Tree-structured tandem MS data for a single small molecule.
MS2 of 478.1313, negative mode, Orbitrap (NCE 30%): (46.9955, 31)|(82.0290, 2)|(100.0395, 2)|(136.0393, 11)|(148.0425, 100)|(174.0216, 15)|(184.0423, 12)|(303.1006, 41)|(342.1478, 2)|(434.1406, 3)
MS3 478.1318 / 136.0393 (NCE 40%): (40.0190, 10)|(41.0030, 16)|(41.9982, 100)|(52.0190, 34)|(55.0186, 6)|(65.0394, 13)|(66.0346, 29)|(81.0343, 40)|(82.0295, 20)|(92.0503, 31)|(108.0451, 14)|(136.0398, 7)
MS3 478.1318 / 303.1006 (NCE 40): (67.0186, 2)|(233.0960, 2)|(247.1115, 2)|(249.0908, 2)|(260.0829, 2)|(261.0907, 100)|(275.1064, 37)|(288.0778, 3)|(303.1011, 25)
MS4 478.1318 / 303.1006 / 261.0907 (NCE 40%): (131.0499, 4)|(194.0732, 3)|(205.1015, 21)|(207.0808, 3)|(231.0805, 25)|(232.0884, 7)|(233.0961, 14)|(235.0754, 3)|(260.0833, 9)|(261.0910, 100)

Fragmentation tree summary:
C26H24NO6S-, minus C6H9NO3S gives C20H15O3-, minus C2H2O gives C18H13O2-
1. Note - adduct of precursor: [M-H]-
2. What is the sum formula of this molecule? C26H25NO6S
3. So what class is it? Organoheterocyclic compounds / Benzofurans
4. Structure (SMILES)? CSCCC(NC(=O)Cc1c(C)c2cc3c(-c4ccc(C)cc4)coc3cc2oc1=O)C(=O)O
5. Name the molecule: EiM07-29218
